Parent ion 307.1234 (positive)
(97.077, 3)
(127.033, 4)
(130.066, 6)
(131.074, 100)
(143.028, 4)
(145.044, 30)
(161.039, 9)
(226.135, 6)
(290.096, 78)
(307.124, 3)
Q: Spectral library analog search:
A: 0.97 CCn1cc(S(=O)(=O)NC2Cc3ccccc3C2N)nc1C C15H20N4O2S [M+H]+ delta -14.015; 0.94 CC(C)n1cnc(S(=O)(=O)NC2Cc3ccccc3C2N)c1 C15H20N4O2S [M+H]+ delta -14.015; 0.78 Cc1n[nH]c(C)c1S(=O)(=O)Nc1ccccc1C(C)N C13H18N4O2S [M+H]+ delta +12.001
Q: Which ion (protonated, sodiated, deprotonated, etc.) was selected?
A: [M+H]+
Q: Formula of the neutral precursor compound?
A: C14H18N4O2S
Q: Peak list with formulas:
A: 290.096 C14H16N3O2S+, 131.074 C9H9N+, 130.066 C9H8N+
Q: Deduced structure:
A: Cc1nc(S(=O)(=O)NC2Cc3ccccc3C2N)cn1C
Q: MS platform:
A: Bruker timsTOF Pro 2
Q: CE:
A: 20 eV
